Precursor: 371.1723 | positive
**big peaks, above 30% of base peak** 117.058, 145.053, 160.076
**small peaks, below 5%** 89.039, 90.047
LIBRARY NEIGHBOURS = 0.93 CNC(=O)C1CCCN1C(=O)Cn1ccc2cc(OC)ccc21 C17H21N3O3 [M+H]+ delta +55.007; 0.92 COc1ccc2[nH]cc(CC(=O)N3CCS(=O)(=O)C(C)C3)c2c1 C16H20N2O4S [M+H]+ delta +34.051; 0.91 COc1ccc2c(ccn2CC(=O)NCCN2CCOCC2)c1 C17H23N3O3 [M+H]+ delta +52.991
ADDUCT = [M+H]+
CANDIDATE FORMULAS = C19H22N4O4 (+2.5 ppm), C16H26N4O4S (-6.6 ppm), C18H27ClF4O (-9.8 ppm); 76 CHNOPSFCl formulas within 10 ppm
FORMULA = C19H22N4O4
FRAGMENTS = 160.076 C10H10NO+; 117.058 C8H7N+
GROUPS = amide, methoxy, benzene ring, indole, pyrrolidine
SMILES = COc1ccc2c(ccn2CC(=O)N2CC(OC)CC2c2nnc(C)o2)c1
INSTRUMENT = Bruker timsTOF Pro 2
COLLISION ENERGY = 60 eV
CCS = 179.9
